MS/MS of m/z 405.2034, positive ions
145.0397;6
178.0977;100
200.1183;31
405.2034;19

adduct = [M+H]+
candidate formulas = C22H24N6O2 (+0.1 ppm), C14H34ClFN6S2 (+0.6 ppm), C19H28ClF3N4 (+1.6 ppm), C17H34ClFO7 (-3.9 ppm), C21H29ClN4O2 (-4.4 ppm); 57 CHNOPSFCl formulas within 5 ppm
formula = C22H24N6O2
rdbe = 14
smiles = Cn1nc2c(c1NC(=O)C(=O)N1CCc3c(cnn3-c3ccccc3)C1)CCCC2
instrument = Orbitrap ID-X
collision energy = 20% (normalized)
